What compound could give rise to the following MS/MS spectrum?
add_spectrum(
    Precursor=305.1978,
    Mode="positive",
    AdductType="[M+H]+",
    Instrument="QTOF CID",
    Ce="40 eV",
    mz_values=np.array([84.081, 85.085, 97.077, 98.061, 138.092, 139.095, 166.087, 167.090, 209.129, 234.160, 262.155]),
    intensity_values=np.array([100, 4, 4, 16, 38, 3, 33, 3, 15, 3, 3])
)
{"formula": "C16H24N4O2", "smiles": "C1C(C(=O)N2CCCC(n3nc(C)cc3C)C2)CC(=O)N1C", "name": "4-[3-(3,5-dimethyl-1H-pyrazol-1-yl)piperidine-1-carbonyl]-1-methylpyrrolidin-2-one"}
